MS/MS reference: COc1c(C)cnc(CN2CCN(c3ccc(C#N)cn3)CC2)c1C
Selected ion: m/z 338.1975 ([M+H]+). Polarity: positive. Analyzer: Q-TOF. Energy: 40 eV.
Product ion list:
strong (>30%): 120.081 146.072 150.092
medium (5-30%): 77.039 91.055 93.070 172.088 193.134
Collision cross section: 191.2
